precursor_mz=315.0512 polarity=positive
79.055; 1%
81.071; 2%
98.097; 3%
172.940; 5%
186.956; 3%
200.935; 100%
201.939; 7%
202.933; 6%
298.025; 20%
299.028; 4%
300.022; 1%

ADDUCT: [M+H]+
NEUTRAL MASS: 314.0430
FORMULA: C13H16BrFN2O
NEUTRAL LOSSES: H3N (ammonia) to 298.025
SMILES: NCC1CCCCN1C(=O)c1ccc(F)cc1Br
NAME: 1-[1-(2-bromo-4-fluorobenzoyl)piperidin-2-yl]methanamine
INSTRUMENT: Bruker timsTOF Pro 2
COLLISION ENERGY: 40 eV
CCS: 162.0
